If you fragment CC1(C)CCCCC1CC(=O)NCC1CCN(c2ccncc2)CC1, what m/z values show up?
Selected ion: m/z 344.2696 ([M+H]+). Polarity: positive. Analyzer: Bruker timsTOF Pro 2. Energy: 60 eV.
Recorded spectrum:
strong (>30%): 107.0609 108.0685 161.1086 175.1239 192.1501
medium (5-30%): 79.0421 93.0580 95.0611 111.1176 119.0610 120.0687 121.0771 133.0769 147.0922 190.1347 344.2703
Ion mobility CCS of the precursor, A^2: 197.3
